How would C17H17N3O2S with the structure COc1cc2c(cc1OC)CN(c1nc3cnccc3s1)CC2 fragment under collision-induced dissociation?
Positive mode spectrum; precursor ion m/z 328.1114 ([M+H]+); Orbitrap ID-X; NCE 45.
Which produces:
strong (>30%): 164.0275 312.0801 328.1110
medium (5-30%): 284.0853 313.0877
weak (<5%): 137.0167 151.0198 283.0774
